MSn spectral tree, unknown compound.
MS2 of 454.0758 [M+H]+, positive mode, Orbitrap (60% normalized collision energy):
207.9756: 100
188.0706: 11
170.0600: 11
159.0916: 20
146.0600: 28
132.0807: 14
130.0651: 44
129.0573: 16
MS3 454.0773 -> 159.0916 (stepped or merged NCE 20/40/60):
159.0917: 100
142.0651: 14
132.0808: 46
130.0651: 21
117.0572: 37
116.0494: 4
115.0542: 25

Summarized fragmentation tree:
C22H21BrN3O3+ -(C12H10BrNO3)-> C10H11N2+
formula	C22H20BrN3O3
class	Carboxylic acids and derivatives
smiles	O=C(CCn1ccc2c(Br)cccc21)NC(Cc1c[nH]c2ccccc12)C(=O)O
